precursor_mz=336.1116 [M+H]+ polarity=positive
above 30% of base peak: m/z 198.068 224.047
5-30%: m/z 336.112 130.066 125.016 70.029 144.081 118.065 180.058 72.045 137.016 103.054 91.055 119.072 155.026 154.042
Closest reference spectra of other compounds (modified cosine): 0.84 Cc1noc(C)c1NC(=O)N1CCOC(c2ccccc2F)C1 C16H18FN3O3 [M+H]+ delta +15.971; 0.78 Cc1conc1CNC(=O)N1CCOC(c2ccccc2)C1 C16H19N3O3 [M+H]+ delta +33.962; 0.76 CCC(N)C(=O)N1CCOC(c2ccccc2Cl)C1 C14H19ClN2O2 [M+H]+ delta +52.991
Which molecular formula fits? C16H18ClN3O3
Assign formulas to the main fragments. 224.047 C11H11ClNO2+, 198.068 C10H13ClNO+, 130.066 C9H8N+
Suggested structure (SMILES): Cc1noc(C)c1NC(=O)N1CCOC(c2ccccc2Cl)C1
Instrument: Bruker timsTOF Pro 2
Which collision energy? stepped 20/40/60 eV
Collision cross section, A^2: 178.5
